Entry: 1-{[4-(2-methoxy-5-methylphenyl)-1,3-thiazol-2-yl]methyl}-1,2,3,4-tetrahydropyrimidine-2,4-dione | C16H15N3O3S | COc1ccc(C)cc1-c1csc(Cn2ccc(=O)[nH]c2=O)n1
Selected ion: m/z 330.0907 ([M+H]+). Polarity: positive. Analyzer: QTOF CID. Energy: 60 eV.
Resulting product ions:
184.076:40 178.045:34 177.038:32 163.021:96 161.083:15 160.076:42 148.035:21 145.065:100 144.081:11 135.026:35 133.066:39 132.057:49 131.049:27 128.062:12 117.070:13 115.054:30 105.070:82 104.062:28 103.055:10 91.054:34
CCS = 174.5
